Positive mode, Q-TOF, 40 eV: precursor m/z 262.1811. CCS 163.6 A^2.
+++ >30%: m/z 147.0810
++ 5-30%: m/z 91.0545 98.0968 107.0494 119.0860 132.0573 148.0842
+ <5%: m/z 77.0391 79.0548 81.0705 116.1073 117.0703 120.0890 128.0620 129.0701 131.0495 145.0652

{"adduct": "[M+H]+", "neutral_mass": "261.1729", "precursor_ion": "C16H24NO2+", "diagnostic_ions": "107.0494 = hydroxybenzyl, 91.0545 = benzyl/tropylium", "formula": "C16H23NO2", "rdbe": "6", "groups": "phenol, alcohol, secondary amine, benzene ring", "smiles": "Oc1ccc2c(c1)C(NC1CCCCC1O)CCC2"}
